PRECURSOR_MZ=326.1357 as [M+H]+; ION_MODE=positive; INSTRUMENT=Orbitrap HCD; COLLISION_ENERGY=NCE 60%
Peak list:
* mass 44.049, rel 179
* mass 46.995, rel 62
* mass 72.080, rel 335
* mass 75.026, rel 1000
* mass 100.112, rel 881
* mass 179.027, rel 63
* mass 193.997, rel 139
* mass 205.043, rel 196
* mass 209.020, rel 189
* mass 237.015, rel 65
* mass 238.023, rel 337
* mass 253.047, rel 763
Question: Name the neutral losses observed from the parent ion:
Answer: C4H11N (diethylamine) to 253.047
Question: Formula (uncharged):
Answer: C15H23N3OS2
Question: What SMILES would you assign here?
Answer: CCN(CC)CCOc1nc(SC)nc2sc(C)c(C)c12
